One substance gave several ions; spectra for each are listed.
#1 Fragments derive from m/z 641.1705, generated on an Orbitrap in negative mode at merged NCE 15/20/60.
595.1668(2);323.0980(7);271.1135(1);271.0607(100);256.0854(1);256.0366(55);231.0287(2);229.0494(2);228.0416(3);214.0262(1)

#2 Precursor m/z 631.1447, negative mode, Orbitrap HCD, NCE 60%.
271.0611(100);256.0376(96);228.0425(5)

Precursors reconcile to 596.1723 from 641.1705 as [M+HCOO]-, 596.1753 from 631.1447 as [M+Cl]-.
Question: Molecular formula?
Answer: C27H32O15
Question: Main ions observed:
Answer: from the [M+HCOO]- precursor, 323.0980 C12H19O10-, 271.0607 C15H11O5-, 256.0366 C14H8O5-
Question: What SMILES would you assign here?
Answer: C1(O)C(CO)OC(OCC2OC(Oc3cc(OC)cc4cc(O)c5c(=O)cc(C)oc5c34)C(O)C(O)C2O)C(O)C1O
Question: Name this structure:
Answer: Isorubrofusarin-6-O-|A-gentiobioside
